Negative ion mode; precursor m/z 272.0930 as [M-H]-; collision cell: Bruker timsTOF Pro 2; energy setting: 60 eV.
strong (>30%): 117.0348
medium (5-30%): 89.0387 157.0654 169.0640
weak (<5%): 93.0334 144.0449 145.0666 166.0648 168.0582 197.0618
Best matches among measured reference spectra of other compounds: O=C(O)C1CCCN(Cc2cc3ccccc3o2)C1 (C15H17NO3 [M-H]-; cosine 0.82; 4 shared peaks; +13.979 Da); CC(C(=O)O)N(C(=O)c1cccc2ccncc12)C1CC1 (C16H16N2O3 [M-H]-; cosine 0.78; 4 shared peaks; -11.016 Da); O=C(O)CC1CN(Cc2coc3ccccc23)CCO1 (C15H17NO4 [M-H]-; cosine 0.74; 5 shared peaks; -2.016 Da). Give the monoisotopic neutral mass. 273.1001. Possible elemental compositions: C15H15NO4 (+0.6 ppm), C10H15F4NO3 (+5.4 ppm), C13H12FN5O (-8.5 ppm); 25 CHNOPSFCl formulas within 10 ppm. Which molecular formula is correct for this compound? C15H15NO4. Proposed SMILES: O=C(O)C1CCN(C(=O)c2coc3ccccc23)CC1.
